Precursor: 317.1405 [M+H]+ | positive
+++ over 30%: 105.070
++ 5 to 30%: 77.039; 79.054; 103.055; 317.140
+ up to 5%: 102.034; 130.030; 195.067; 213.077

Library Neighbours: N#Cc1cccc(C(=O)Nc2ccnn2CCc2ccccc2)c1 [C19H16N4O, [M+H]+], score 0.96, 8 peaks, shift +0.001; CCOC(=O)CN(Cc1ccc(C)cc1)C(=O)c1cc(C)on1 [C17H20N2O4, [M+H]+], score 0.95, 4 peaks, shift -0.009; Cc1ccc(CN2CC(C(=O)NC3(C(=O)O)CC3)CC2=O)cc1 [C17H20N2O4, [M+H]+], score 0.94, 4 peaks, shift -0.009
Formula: C19H16N4O
Fragments: 105.070 C8H9+; 103.055 C8H7+; 79.054 C6H7+; 77.039 C6H5+
Smiles: c1(C#N)ccc(C(=O)Nc2ccnn2CCc2ccccc2)cc1
Instrument: Bruker timsTOF Pro 2
Collision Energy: 20/40/60 eV combined
Ccs: 179.8
